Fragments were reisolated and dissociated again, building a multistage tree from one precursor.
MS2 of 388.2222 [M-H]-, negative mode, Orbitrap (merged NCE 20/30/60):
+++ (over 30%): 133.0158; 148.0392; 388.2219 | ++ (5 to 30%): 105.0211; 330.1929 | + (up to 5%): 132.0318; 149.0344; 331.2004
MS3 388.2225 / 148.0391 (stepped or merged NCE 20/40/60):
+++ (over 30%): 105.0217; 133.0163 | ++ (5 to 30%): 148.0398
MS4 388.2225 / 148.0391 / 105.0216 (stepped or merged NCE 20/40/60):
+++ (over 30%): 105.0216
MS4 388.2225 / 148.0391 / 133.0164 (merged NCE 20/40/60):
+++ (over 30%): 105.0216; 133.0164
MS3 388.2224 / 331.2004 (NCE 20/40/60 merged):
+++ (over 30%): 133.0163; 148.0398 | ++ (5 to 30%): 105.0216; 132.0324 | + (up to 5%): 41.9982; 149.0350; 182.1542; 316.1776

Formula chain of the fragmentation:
C21H30N3O4-, minus C2H3NO gives C19H27N2O3-
Suggest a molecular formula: C21H31N3O4
SMILES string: COc1cc(C=NNC(=O)C2CCC(C(C)(C)C)CC2)ccc1OCC(N)=O
